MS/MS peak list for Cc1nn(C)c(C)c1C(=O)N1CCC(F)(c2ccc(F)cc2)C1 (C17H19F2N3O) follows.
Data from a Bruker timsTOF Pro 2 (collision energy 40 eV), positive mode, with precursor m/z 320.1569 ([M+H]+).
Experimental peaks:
abundant (30-100%)	137.0717 147.0613
less abundant (5-30%)	162.0722 300.1516 121.0455 127.0552 167.0677 146.0531 320.1578 135.0615
low abundance (0-5%)	109.0766 133.0456 182.0787
